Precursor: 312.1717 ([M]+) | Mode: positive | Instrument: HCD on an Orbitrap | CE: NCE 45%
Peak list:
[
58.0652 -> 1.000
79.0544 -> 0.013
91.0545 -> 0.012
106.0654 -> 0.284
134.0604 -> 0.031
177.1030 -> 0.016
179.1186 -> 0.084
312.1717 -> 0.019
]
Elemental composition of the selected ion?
C18H22N3O2+
The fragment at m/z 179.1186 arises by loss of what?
C8H7NO
Candidate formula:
C18H22N3O2+
Compound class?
Carboxylic acids and derivatives / Amino acids, peptides, and analogues
Anyone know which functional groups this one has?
amide, quaternary ammonium, benzene ring
Record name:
Carcainium
Please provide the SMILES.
C[N+](C)(CC(=O)Nc1ccccc1)CC(=O)Nc1ccccc1
